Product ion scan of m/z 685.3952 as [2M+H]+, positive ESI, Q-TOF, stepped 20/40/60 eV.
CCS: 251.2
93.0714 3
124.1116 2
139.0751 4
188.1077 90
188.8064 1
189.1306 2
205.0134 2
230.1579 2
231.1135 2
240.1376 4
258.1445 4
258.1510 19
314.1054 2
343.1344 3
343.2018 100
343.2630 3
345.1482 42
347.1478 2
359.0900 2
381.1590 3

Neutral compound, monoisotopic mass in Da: 342.1943. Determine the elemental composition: C20H26N2O3. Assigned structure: O=C(NCc1ccc(CN2CCCC2=O)cc1)C1CC12CCOCC2.
